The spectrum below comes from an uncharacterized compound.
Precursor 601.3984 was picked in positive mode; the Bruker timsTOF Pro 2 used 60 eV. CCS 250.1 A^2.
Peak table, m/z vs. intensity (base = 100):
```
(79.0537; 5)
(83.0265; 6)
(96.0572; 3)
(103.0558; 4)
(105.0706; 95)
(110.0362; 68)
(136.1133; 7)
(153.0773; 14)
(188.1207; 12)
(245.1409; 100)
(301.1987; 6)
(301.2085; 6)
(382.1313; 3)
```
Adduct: [2M+H]+
Formula: C17H24N4O
Smiles: Cc1ccccc1CN(C)C(=O)Nc1cnn(C(C)(C)C)c1
